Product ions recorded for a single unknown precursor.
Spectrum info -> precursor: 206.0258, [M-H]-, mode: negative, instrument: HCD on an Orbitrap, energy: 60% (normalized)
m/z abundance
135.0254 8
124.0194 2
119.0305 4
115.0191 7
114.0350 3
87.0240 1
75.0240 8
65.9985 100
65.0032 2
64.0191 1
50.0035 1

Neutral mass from [M-H]-: 206.0258 + 1.0073 = 207.0331 Da.
Mass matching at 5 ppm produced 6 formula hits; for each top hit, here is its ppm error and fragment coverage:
C7H11Cl2N3 +0.4 ppm, 81%
C10H6FNO3 -0.5 ppm, 100%
C8H8F3NS +0.6 ppm, 12%
C6H5N7S +1.7 ppm, 8%
C5H7ClFN5O +3.7 ppm, 92%
Scoring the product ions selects C10H6FNO3 (mass error -0.5 ppm, RDBE 8).
Annotated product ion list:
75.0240 C6H3-, loss of C4H2FNO3
65.9985 C3NO-, loss of C7H5FO2
Structural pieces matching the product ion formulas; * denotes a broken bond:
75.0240 *c1ccccc1*
65.9985 *c1cnoc1*
Correct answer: O=C(O)c1cnoc1-c1ccccc1F with formula C10H6FNO3
